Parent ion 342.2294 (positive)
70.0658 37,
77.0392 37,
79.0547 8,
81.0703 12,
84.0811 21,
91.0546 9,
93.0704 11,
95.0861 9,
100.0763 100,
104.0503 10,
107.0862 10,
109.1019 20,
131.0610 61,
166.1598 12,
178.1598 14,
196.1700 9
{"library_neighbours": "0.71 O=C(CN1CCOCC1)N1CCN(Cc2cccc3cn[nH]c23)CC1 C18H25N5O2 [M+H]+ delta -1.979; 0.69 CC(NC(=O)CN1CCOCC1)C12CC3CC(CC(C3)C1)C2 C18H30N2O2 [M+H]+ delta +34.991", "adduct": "[M+H]+", "formula": "C19H27N5O", "precursor_ion": "C19H28N5O+", "fragments": "84.0811 C5H10N+, 77.0392 C6H5+, 70.0658 C4H8N+", "diagnostic_ions": "77.0392 = phenyl; 70.0658 = pyrrolinium (proline/pyrrolidine immonium)", "groups": "alcohol, tertiary amine, benzene ring, pyrrolidine", "smiles": "CC1(O)CCCCC1C1CCCN1Cc1nnnn1-c1ccccc1", "instrument": "Bruker timsTOF Pro 2", "collision_energy": "60 eV", "ccs": "184.5"}
